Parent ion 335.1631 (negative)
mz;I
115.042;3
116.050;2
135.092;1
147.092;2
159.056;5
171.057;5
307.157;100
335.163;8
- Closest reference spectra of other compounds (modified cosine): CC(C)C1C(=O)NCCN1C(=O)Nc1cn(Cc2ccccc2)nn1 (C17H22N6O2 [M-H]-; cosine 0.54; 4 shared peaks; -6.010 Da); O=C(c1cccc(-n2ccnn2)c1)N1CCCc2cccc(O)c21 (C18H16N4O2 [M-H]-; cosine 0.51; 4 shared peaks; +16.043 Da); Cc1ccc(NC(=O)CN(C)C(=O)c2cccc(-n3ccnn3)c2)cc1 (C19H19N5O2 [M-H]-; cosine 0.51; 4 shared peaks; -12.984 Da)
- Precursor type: [M-H]-
- Mass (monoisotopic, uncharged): 336.1699
- Formulas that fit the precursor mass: C18H20N6O (+1.5 ppm), C10H21F5N6O (+2.0 ppm), C17H27F3OS (-9.2 ppm); 41 CHNOPSFCl formulas within 10 ppm
- What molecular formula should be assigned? C18H20N6O
- Which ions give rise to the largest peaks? 159.056 C9H7N2O-, 115.042 C8H5N-
- 2D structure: Cc1n[nH]c(C)c1C1CCCN1C(=O)c1ccc(-n2ccnn2)cc1
- MS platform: Bruker timsTOF Pro 2
- Energy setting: stepped 20/40/60 eV
- Collision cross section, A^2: 175.8
